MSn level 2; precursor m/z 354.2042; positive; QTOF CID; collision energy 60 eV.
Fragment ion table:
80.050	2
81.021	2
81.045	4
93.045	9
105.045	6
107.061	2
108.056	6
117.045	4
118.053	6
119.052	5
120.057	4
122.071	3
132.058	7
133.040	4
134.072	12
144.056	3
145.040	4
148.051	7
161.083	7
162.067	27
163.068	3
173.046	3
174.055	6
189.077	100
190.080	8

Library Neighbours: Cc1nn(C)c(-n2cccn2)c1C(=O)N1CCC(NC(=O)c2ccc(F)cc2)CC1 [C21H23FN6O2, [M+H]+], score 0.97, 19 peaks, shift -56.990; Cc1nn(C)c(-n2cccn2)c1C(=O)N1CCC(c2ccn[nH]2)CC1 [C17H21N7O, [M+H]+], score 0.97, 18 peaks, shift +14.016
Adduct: [M+H]+
Neutral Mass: 353.1964
Formula: C18H23N7O
Fragments: 189.077 C9H9N4O+, 162.067 C8H8N3O+, 161.083 C8H9N4+, 148.051 C7H6N3O+, 134.072 C7H8N3+, 132.058 C7H6N3+, 118.053 C7H6N2+, 93.045 C5H5N2+
Groups: amide, piperidine, pyrazole
Smiles: Cc1nn(C)c(-n2cccn2)c1C(=O)N1CCC(c2ccnn2C)CC1
Name: 2',5'-dimethyl-4'-[4-(1-methyl-1H-pyrazol-5-yl)piperidine-1-carbonyl]-2'H-1,3'-bipyrazole
